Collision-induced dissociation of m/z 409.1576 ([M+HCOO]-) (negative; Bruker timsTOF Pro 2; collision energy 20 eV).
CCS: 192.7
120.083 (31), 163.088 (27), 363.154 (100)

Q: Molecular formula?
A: C19H22F2N2O3
Q: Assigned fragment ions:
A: 363.154 C19H21F2N2O3-; 163.088 C9H11N2O-
Q: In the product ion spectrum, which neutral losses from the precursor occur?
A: CH2O2 (formic acid from the adduct) to 363.154
Q: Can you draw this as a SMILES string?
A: COc1cc(CCNC(=O)Nc2ccc(C)cc2C)ccc1OC(F)F
Q: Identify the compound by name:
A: 3-{2-[4-(difluoromethoxy)-3-methoxyphenyl]ethyl}-1-(2,4-dimethylphenyl)urea
